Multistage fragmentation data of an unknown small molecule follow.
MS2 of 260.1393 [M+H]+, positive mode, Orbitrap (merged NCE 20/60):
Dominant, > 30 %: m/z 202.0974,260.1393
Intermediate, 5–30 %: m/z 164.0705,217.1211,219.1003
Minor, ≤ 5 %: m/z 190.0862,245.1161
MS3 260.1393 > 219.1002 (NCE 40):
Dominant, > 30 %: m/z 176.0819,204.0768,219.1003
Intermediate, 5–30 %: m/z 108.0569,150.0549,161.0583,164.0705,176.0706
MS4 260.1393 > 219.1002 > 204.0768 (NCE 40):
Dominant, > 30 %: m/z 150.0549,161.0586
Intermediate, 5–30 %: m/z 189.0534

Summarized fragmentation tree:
C14H18N3O2+ -(C3H5)-> C11H13N3O2+ -(CH3)-> C10H10N3O2+
- What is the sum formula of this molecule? C14H17N3O2
- What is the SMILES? COc1cc(OC)cc(-c2nnc3n2CCCC3)c1
